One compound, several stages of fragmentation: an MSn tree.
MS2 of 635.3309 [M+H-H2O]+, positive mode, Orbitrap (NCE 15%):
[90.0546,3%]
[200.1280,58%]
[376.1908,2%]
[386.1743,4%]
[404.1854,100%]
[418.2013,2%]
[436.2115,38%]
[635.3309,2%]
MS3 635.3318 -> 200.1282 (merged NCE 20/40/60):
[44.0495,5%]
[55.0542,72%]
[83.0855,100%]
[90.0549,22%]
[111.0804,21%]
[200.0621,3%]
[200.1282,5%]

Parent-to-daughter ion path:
C36H47N2O8+ -(C26H29NO5)-> C10H18NO3+
Question: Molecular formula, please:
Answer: C36H48N2O9
Question: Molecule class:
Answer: Organic acids and derivatives / Carboxylic acids and derivatives
Question: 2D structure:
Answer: COC1C=CC=CC=CCC(OC(=O)C(C)NC(=O)C2CCCCC2)C(C)C(O)C(C)=CCCC2=C(O)C(=O)C=C(NC(=O)C1)C2=O
Question: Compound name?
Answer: Hydroxymycotrienin A
